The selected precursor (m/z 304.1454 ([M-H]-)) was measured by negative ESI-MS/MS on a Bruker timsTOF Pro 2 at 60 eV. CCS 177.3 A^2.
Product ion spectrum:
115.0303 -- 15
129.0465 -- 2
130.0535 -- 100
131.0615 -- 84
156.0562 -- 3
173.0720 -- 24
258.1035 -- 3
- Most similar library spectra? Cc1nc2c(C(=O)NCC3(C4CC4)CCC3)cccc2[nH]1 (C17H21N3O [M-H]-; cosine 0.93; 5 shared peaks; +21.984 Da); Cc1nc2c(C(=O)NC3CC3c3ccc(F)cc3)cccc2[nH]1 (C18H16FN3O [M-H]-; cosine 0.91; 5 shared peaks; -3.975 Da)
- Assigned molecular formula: C19H19N3O
- Assign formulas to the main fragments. 156.0562 C9H6N3-, 131.0615 C8H7N2-, 130.0535 C8H6N2-, 115.0303 C7H3N2-
- Proposed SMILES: Cc1nc2c(C(=O)NC3(c4ccccc4)CCC3)cccc2[nH]1
